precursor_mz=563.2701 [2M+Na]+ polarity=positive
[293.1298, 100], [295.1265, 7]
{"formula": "C13H22N2O2S", "instrument": "Bruker timsTOF Pro 2", "collision_energy": "20/40/60 eV combined", "ccs": "243.4"}
